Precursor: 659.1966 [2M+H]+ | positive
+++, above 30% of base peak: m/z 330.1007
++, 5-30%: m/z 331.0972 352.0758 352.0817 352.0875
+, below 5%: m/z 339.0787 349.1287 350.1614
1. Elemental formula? C14H19NO6S
2. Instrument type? Bruker timsTOF Pro 2
3. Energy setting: 20 eV
4. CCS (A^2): 236.7
